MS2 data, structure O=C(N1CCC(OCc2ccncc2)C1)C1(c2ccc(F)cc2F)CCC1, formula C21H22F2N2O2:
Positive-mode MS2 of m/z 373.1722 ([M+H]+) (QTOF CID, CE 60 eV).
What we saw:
92.050 ... 7
108.045 ... 8
119.029 ... 22
127.036 ... 100
139.036 ... 100
153.052 ... 10
167.068 ... 23
208.094 ... 8
